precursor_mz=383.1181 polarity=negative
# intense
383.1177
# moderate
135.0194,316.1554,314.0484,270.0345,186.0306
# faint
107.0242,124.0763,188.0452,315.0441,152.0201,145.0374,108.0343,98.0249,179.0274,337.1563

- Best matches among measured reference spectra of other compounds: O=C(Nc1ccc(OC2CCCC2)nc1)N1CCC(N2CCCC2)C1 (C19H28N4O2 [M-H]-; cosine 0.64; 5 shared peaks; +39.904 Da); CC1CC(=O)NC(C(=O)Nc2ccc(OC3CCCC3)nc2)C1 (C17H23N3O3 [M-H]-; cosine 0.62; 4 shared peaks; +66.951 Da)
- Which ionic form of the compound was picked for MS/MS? [M-H]-
- Molecular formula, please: C19H20N4O3S
- Assign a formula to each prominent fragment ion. 314.0484 C14H10N4O3S-, 135.0194 C6H3N2O2-, 107.0242 C5H3N2O-
- Give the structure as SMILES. O=C(CCc1nnc(-c2ccsc2)o1)Nc1ccc(OC2CCCC2)nc1
- Which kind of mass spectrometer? Bruker timsTOF Pro 2
- CE: 20/40/60 eV combined
- CCS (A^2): 212.3
